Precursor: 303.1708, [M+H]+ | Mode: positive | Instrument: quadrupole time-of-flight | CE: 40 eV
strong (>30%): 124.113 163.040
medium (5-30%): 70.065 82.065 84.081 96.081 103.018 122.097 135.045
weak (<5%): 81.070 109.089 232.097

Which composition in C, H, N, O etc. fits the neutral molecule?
C17H22N2O3
Title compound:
methyl 4-[(1-cyclopropylpiperidin-4-yl)carbamoyl]benzoate
Enter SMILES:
COC(=O)c1ccc(C(=O)NC2CCN(C3CC3)CC2)cc1
